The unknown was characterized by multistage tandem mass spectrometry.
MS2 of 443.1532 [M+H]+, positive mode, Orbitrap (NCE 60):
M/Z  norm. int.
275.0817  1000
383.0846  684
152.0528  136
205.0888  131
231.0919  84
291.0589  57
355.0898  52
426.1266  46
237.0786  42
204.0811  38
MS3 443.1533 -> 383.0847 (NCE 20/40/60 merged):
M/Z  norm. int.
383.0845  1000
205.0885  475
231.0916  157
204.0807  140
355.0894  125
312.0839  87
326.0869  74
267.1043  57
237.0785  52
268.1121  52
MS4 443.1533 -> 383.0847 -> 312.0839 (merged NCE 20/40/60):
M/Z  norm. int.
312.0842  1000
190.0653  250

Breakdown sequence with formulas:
C25H23N4O2S+ -(C2H8N2)-> C23H15N2O2S+
1. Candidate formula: C25H22N4O2S
2. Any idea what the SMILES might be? CN1CCc2c(sc(NC(=O)c3cc(-c4ccccc4)nc4ccccc34)c2C(N)=O)C1
